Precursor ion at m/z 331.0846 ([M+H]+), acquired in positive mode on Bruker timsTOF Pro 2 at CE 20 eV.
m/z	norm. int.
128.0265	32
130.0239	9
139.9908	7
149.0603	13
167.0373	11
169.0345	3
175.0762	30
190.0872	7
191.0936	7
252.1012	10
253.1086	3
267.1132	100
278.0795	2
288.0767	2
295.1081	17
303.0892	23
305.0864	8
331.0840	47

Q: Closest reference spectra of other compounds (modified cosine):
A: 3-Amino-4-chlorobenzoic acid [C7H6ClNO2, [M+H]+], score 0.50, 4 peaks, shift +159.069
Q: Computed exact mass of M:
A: 330.0771
Q: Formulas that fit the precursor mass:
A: C17H15ClN2O3 (+0.6 ppm), C12H18ClF3N2OS (-2.2 ppm), C14H19Cl2F3O (+2.5 ppm), C12H17F3O5S (+7.4 ppm); 82 CHNOPSFCl formulas within 10 ppm
Q: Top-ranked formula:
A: C17H15ClN2O3
Q: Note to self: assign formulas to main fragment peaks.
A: 303.0892 C16H16ClN2O2+, 295.1081 C17H15N2O3+, 267.1132 C16H15N2O2+, 175.0762 C11H11O2+, 149.0603 C9H9O2+
Q: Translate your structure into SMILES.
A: O=C(NC1CC1c1ccc2c(c1)OCCO2)c1ccncc1Cl
